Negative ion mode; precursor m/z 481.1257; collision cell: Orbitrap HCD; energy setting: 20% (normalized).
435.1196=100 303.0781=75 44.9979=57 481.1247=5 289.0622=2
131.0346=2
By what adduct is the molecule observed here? [M+HCOO]-. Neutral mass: 436.1289. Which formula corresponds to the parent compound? C22H25ClO7. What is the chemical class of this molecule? Benzenoids > Benzene and substituted derivatives > Diphenylmethanes. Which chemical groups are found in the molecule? alcohol, benzene ring, aryl chloride. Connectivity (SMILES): CCOc1ccc(Cc2cc(C34OCC(CO)(O3)C(O)C(O)C4O)ccc2Cl)cc1. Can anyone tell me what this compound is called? Ertugliflozin.
